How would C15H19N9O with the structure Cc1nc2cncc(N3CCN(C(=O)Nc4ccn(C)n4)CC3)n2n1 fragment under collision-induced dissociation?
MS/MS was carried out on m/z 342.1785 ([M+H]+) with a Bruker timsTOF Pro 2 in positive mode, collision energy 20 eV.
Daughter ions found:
245.1141(5) "C11H13N6O+"
219.1358(100) "C10H15N6+"
124.0509(80) "C5H6N3O+"
